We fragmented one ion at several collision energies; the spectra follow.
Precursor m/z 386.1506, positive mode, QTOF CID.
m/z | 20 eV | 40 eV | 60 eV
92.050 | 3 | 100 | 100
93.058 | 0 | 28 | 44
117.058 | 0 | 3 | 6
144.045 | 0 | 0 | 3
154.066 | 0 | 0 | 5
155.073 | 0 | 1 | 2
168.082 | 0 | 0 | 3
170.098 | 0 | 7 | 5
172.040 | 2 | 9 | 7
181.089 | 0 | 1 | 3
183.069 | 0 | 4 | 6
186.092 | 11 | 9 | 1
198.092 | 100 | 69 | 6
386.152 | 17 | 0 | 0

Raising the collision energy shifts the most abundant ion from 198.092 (C13H12NO+) to 92.050 (C6H6N+).
Ionization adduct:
[M+H]+
Assign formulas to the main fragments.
198.092 C13H12NO+; 186.092 C12H12NO+; 93.058 C6H7N+; 92.050 C6H6N+
Formula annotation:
C23H19N3O3
Annotated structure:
O=C(NCc1ccc(OCc2ccccn2)cc1)c1c[nH]c(=O)c2ccccc12
